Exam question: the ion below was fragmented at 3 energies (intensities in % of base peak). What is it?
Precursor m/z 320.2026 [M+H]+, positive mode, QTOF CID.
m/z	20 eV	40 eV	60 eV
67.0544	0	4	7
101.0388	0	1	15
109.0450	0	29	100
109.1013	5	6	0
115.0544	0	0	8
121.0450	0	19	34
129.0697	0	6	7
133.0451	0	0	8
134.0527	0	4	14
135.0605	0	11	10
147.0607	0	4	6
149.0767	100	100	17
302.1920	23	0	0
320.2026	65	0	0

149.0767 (C10H10F+) is most intense at low collision energy but is overtaken by 109.0450 (C7H6F+) at high collision energy.
- So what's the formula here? C19H26FNO2
- What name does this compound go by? 1-(3-fluorophenyl)-N-{[(1S,3R)-3-(hydroxymethyl)cyclohexyl]methyl}cyclobutane-1-carboxamide
- SMILES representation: O=C(NCC1CCCC(CO)C1)C1(c2cccc(F)c2)CCC1
